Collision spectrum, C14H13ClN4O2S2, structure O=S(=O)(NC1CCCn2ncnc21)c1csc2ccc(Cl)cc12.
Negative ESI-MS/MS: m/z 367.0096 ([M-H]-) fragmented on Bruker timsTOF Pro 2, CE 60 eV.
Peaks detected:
m/e | 166.9729 | 130.9957 | 135.0668 | 93.0196
int | 100 | 20 | 6 | 2
assignment | C8H4ClS- | - | C6H7N4- | C3HN4-
